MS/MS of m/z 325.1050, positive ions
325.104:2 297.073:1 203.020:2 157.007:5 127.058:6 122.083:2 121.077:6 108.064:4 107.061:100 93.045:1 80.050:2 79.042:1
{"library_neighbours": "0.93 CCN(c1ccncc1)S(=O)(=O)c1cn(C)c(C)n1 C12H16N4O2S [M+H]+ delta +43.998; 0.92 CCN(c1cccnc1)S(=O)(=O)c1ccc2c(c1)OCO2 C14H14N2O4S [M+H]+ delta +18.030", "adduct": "[M+H]+", "formula": "C15H20N2O2S2", "rdbe": "7", "smiles": "CCN(c1ccncc1)S(=O)(=O)c1ccc(C(C)(C)C)s1", "name": "5-tert-butyl-N-ethyl-N-(pyridin-4-yl)thiophene-2-sulfonamide", "instrument": "Bruker timsTOF Pro 2", "collision_energy": "40 eV", "ccs": "177.1"}
